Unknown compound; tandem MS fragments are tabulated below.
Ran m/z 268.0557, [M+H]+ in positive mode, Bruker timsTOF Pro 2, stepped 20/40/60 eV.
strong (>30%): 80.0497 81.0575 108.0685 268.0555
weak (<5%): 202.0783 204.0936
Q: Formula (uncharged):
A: C11H10FN3O2S
Q: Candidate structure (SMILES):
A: Cc1ccnc(NS(=O)(=O)c2cncc(F)c2)c1
Q: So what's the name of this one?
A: 5-fluoro-N-(4-methylpyridin-2-yl)pyridine-3-sulfonamide
